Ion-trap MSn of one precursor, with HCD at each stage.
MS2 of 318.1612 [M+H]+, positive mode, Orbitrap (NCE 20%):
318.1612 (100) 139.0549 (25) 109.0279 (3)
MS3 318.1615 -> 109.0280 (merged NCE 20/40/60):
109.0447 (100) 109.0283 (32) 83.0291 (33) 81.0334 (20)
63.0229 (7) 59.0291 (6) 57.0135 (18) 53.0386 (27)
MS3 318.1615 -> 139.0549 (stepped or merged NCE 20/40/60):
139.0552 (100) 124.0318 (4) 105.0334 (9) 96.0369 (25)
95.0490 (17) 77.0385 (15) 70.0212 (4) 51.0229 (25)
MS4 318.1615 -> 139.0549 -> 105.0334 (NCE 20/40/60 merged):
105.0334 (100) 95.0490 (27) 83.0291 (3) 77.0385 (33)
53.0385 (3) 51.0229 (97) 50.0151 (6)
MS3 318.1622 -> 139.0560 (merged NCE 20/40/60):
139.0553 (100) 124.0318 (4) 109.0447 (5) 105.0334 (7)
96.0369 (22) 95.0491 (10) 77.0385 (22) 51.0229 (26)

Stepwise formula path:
C17H21FN3O2+ -(C9H13N3O)-> C8H8FO+ -(CH3F)-> C7H5O+
Q: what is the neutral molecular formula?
C17H20FN3O2
Assigned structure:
COc1ccc(Cn2cc3c(n2)CC(C)(C)CNC3=O)cc1F
